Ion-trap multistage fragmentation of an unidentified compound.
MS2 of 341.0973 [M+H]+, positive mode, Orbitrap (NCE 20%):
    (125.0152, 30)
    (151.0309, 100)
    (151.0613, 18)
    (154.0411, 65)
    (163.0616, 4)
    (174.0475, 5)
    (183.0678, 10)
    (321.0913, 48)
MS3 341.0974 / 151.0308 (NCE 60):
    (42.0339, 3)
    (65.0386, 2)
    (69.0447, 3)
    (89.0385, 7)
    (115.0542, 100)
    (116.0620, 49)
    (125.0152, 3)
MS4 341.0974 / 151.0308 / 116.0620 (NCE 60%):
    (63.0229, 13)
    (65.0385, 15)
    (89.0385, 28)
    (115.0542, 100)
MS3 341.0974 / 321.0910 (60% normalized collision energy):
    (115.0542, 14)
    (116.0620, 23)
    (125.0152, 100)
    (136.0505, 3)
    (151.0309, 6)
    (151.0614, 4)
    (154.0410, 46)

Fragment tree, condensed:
C15H16ClF2N4O+, minus C6H8F2N4O gives C9H8Cl+, minus Cl gives C9H8+
C15H16ClF2N4O+, minus FH gives C15H15ClFN4O+
1. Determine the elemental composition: C15H15ClF2N4O
2. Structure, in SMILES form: Cn1ncc(NC(=O)N2CC(c3ccc(Cl)cc3)C2)c1C(F)F
